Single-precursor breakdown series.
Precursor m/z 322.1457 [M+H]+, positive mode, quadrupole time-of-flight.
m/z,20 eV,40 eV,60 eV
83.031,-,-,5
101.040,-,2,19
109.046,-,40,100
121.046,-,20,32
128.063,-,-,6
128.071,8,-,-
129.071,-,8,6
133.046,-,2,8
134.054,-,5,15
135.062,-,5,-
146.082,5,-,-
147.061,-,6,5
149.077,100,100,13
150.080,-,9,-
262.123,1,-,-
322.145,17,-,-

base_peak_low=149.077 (C10H10F+); base_peak_high=109.046 (C7H6F+)
{"fragments": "149.077 C10H10F+, 134.054 C9H7F+, 121.046 C8H6F+, 109.046 C7H6F+", "formula": "C17H20FNO4", "smiles": "O=C(O)CC1CN(C(=O)C2(c3cccc(F)c3)CCC2)CCO1"}
